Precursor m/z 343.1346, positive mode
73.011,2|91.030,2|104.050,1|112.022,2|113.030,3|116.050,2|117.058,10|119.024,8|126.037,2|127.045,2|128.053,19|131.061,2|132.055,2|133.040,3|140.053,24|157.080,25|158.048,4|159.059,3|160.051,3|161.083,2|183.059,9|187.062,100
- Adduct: [M+H]+
- Predicted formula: C16H18N6OS
- Give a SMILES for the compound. Cc1csc(C(C)CNC(=O)Nc2ccc(-n3cccn3)nc2)n1
- Instrument: Bruker timsTOF Pro 2
- Which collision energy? stepped 20/40/60 eV
